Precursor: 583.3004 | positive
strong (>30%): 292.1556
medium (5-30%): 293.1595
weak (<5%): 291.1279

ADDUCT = [2M+H]+
FORMULA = C16H21NO4
INSTRUMENT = Bruker timsTOF Pro 2
COLLISION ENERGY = 20 eV
CCS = 240.6
